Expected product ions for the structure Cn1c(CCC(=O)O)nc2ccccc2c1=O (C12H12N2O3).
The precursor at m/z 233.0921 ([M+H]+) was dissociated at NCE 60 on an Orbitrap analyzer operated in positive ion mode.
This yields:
#Product m/z	I	annotation
55.018	4.8	C3H3O+
68.049	36.5
95.049	4.2
104.049	6.8
105.033	5.1
130.065	12.8
132.044	100.0
146.060	3.8
150.055	6.3
158.060	5.9	C10H8NO+
187.087	21.2	C11H11N2O+
215.082	3.3	C12H11N2O2+
